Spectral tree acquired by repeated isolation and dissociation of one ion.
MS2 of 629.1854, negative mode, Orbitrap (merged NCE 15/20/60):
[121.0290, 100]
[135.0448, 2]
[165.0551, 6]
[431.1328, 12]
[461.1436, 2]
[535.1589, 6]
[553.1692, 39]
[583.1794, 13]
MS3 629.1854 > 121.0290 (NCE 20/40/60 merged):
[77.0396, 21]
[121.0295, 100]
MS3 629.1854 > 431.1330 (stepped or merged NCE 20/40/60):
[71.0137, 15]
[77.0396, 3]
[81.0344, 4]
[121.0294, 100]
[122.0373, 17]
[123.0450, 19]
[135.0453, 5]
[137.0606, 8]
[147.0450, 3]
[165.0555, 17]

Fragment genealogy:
C31H33O14- -(C24H28O12)-> C7H5O2-
C31H33O14- -(C9H10O5)-> C22H23O9-
Question: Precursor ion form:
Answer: [M+HCOO]-
Question: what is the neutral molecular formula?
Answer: C30H32O12
Question: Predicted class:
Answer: Prenol lipids / Terpene glycosides
Question: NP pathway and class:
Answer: Terpenoids / Monoterpenoids
Question: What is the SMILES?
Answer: CC12CC3(O)OC(O1)C1(COC(=O)c4ccccc4)C3CC21OC1OC(COC(=O)c2ccccc2)C(O)C(O)C1O
Question: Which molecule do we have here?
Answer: Benzoylpaeoniflorin
